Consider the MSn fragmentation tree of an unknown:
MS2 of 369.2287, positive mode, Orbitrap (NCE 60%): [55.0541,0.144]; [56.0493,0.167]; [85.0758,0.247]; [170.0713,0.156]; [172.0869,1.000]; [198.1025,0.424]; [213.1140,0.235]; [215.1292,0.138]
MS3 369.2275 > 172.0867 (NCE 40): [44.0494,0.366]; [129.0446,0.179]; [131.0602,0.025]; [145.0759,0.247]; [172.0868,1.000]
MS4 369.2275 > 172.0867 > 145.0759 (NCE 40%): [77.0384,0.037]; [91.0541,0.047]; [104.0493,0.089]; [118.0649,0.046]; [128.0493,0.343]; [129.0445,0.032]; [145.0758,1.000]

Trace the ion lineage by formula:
C21H29N4O2+ -(C11H19NO2)-> C10H10N3+ -(CHN)-> C9H9N2+
{"adduct": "[M+H]+", "formula": "C21H28N4O2", "smiles": "CCOC(=O)c1nc(N2CCN(C3CCCCC3)CC2)c2ccccc2n1"}
